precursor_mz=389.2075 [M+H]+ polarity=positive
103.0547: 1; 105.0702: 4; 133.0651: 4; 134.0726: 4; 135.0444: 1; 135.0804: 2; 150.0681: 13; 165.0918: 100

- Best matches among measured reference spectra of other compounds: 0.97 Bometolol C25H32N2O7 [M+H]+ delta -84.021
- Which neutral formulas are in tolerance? C27H26F2 (-0.1 ppm), C21H28N2O5 (+1.0 ppm), C17H32F3O4P (+3.1 ppm), C14H31ClF2N6S (+3.8 ppm), C17H24N8O3 (+8.0 ppm); 79 CHNOPSFCl formulas within 10 ppm
- Identify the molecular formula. C21H28N2O5
- Give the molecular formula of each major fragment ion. 165.0918 C10H13O2+, 150.0681 C9H10O2+, 134.0726 C9H10O+, 133.0651 C9H9O+, 105.0702 C8H9+
- Putative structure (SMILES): c1(OC)ccc(C(C)NC(=O)NC(C)c2ccc(OC)c(OC)c2)cc1OC
- Which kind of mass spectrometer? Bruker timsTOF Pro 2
- Energy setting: 40 eV
- Collision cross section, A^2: 193.4
